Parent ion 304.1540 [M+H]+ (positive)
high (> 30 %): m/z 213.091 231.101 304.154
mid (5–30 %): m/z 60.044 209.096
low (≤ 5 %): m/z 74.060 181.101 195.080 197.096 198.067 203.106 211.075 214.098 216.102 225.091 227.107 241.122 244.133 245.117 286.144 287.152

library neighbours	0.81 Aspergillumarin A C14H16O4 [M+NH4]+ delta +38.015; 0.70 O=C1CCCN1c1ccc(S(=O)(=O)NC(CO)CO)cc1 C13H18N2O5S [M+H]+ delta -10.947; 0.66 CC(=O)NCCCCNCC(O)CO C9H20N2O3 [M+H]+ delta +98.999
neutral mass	303.1471
formula	C17H21NO4
np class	Alkaloids; Tyrosine alkaloids; Amarylidaceae alkaloids
name	Galanthamine N-Oxide
smiles	COc1ccc2c3c1OC1CC(O)C=CC31CC[N+](C)([O-])C2
reported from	Lycoris sanguinea, Lycoris radiata, Lycoris incarnata
instrument	Orbitrap ID-X
collision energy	NCE 30
